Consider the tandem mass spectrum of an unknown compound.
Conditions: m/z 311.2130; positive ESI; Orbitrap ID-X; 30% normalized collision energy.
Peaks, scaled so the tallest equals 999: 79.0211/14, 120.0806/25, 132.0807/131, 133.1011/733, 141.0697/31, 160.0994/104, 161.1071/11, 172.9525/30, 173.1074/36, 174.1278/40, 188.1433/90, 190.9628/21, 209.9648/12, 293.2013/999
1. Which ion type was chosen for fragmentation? [M+H]+
2. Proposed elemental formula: C20H26N2O
3. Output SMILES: Cc1ccc(C(O)CN2CCN(c3ccccc3)CC2)c(C)c1
4. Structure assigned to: 1-(2,4-DIMETHYLPHENYL)-2-(4-PHENYLPIPERAZIN-1-YL)ETHAN-1-OL
